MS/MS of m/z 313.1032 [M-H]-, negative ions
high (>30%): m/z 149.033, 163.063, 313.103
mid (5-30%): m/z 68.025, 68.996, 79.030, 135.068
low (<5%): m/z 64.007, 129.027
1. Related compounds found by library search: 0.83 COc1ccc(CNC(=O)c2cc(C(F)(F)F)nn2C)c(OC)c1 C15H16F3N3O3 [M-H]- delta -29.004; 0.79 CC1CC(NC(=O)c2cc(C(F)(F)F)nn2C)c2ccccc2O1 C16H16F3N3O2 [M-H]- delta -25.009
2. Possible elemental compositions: C12H13F3N6O (+0.6 ppm), C12H21F3N2S2 (+2.1 ppm), C9H23ClN6S2 (-3.0 ppm), C12H19ClN6S (+7.7 ppm), C12H18F4N2OS (+9.2 ppm); 52 CHNOPSFCl formulas within 10 ppm
3. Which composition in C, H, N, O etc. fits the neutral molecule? C12H13F3N6O
4. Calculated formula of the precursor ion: C12H12F3N6O-
5. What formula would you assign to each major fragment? 163.063 C7H7N4O-, 149.033 C5H4F3N2-, 135.068 C6H7N4-, 79.030 C4H3N2-, 68.996 CF3-, 68.025 C2H2N3-
6. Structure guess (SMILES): Cn1nc(C(F)(F)F)cc1C(=O)NC1CCCn2ncnc21
7. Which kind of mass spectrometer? Bruker timsTOF Pro 2
8. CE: stepped 20/40/60 eV
9. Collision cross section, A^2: 178.1
